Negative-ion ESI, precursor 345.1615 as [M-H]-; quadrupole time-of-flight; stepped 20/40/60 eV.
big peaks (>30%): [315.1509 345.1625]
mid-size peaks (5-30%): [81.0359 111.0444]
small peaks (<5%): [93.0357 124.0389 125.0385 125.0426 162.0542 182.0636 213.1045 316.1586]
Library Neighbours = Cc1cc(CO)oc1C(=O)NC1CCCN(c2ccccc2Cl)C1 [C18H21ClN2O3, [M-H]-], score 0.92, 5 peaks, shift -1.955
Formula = C19H23FN2O3
Fragments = 316.1586 C18H21FN2O2-, 315.1509 C18H20FN2O2-, 111.0444 C6H7O2-
Rdbe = 9
Smiles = Cc1cc(F)ccc1N1CCCC(NC(=O)c2oc(CO)cc2C)C1
Name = N-[1-(4-fluoro-2-methylphenyl)piperidin-3-yl]-5-(hydroxymethyl)-3-methylfuran-2-carboxamide
